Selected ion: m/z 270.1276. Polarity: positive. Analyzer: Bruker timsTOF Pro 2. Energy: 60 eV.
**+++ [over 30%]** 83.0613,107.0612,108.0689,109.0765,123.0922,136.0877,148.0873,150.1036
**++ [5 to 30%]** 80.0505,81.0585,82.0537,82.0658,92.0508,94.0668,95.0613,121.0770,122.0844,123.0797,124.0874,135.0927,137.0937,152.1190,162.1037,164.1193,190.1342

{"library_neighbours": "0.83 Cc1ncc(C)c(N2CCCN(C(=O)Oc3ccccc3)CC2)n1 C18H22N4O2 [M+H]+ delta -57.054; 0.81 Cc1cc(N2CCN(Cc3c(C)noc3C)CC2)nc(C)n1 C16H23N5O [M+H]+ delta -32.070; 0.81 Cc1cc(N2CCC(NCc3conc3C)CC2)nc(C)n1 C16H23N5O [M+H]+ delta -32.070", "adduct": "[M+H]+", "formula": "C12H19N3O2S", "precursor_ion": "C12H20N3O2S+", "fragments": "136.0877 C7H10N3+, 109.0765 C6H9N2+, 108.0689 C6H8N2+", "smiles": "Cc1cc(N2CCS(=O)(=O)CC(C)C2)nc(C)n1", "name": "4-(2,6-dimethylpyrimidin-4-yl)-6-methyl-1lambda6,4-thiazepane-1,1-dione"}
